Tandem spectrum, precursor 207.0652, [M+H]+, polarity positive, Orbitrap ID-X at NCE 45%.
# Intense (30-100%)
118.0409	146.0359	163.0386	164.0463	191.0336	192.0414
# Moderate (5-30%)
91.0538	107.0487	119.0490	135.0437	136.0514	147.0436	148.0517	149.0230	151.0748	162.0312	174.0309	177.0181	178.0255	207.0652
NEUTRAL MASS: 206.0579
NEUTRAL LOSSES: CH3 (a methyl radical) to 192.0414
FORMULA: C11H10O4
RDBE: 7
SMILES: COc1ccc2ccc(=O)oc2c1OC
NAME: 7,8-Dimethoxycoumarin
